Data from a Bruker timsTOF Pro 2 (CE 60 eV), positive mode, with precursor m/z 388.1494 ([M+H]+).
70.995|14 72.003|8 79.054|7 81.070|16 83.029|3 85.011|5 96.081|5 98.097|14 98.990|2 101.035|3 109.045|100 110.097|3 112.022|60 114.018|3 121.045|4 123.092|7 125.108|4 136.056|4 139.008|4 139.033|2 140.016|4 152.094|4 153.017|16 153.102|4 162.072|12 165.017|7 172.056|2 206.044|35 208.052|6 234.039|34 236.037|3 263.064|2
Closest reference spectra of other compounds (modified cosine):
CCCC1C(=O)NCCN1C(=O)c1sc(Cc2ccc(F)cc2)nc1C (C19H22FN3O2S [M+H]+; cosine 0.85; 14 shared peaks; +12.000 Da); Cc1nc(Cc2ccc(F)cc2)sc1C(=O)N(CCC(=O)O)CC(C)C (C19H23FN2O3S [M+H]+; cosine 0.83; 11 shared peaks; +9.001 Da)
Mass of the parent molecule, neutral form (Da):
387.1417
What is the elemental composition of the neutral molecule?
C20H22FN3O2S
Formula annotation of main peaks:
206.044 C11H9FNS+; 112.022 C5H6NS+; 109.045 C7H6F+
Are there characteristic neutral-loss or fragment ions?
109.045 = fluorobenzyl
Rings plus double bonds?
11
Output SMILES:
c1(Cc2nc(C)c(C(=O)N3CC(=O)NC4CCCCC43)s2)ccc(F)cc1
